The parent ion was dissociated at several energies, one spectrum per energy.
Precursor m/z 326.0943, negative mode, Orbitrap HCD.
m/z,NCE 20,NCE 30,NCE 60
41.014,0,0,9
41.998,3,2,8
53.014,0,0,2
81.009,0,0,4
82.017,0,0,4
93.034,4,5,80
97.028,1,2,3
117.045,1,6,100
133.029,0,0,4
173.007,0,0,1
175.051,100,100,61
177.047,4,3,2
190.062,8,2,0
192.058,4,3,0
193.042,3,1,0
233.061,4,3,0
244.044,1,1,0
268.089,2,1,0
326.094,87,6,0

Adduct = [M-H]-
Formula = C17H14FN3O3
Smiles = O=C(COc1ccccc1)Nc1nnc(Cc2ccc(F)cc2)o1
